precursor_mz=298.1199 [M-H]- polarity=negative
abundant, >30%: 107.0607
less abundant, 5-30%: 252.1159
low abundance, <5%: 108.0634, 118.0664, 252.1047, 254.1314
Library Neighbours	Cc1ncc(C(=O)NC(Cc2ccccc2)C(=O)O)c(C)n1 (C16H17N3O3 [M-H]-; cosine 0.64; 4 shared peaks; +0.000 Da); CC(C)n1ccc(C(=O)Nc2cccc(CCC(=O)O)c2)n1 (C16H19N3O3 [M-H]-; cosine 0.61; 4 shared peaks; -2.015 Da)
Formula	C16H17N3O3
Fragments	252.1159 C15H14N3O-, 107.0607 C6H7N2-
Groups	carboxylic acid, amide, benzene ring, pyrimidine
Smiles	Cc1ncc(C(=O)Nc2ccc(C(C)C(=O)O)cc2)c(C)n1
Name	2-[4-(2,4-dimethylpyrimidine-5-amido)phenyl]propanoic acid
Instrument	Bruker timsTOF Pro 2
Collision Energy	40 eV
Ccs	187.7
